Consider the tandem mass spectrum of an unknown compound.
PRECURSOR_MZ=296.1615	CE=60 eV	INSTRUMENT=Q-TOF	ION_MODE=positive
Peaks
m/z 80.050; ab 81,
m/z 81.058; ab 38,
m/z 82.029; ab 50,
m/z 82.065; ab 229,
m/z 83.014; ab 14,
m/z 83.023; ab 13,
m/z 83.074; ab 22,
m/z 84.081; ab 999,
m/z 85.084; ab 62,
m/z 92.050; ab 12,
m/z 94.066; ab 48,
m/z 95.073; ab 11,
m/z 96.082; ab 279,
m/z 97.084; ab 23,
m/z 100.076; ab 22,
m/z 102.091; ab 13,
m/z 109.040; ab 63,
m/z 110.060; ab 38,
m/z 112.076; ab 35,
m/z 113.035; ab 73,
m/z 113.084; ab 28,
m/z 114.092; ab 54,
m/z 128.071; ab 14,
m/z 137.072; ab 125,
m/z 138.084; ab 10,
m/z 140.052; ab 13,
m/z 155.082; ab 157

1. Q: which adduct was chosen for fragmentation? [M+H]+
2. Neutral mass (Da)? 295.1532
3. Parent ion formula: C14H22N3O4+
4. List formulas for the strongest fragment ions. 114.092 C6H12NO+; 113.035 C4H5N2O2+; 96.082 C6H10N+; 94.066 C6H8N+; 84.081 C5H10N+; 82.065 C5H8N+; 82.029 C4H4NO+; 80.050 C5H6N+
5. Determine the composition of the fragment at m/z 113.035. C4H5N2O2+
6. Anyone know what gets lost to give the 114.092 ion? C8H10N2O3
7. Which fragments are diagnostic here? 84.081 = tetrahydropyridinium (piperidine type)
8. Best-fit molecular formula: C14H21N3O4
9. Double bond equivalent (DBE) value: 6
10. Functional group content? amide; piperidine
11. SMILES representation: Cc1nn(CC(=O)N2CCCC(OCC3CC3)C2)c(=O)o1
